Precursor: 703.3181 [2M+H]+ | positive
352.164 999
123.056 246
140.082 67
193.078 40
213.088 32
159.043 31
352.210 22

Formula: C18H20F3N3O
Groups: amide; benzene ring; pyrazole; trifluoromethyl
Smiles: Cc1[nH]nc(C(=O)NC2CCCC2c2ccc(C(F)(F)F)cc2)c1C
Name: 4,5-dimethyl-N-{2-[4-(trifluoromethyl)phenyl]cyclopentyl}-1H-pyrazole-3-carboxamide
Instrument: Bruker timsTOF Pro 2
Collision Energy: stepped 20/40/60 eV
Ccs: 243.7
